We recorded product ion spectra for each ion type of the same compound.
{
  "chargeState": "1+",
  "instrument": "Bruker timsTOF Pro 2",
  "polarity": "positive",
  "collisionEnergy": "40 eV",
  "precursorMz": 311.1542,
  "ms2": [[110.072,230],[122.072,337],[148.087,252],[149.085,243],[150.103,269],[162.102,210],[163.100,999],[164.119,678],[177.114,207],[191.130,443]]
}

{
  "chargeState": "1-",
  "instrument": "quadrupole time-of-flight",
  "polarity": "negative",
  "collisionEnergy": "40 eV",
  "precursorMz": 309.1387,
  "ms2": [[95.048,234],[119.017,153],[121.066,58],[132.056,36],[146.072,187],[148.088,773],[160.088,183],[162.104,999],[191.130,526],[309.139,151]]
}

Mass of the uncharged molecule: 310.1469 from 311.1542 as [M+H]+; 310.1460 from 309.1387 as [M-H]-.
1. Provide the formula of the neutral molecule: C14H22N4O2S
2. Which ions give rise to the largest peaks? from the [M-H]- precursor, 191.130 C10H15N4-, 162.104 C9H12N3-, 160.088 C9H10N3-, 148.088 C8H10N3-, 146.072 C8H8N3-
3. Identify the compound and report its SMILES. C1(C)(S(=O)(=O)N2CC(c3nc(C)n[nH]3)C(C3CC3)C2)CC1
4. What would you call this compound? 5-[(3S,4S)-4-cyclopropyl-1-[(1-methylcyclopropyl)sulfonyl]pyrrolidin-3-yl]-3-methyl-1H-1,2,4-triazole
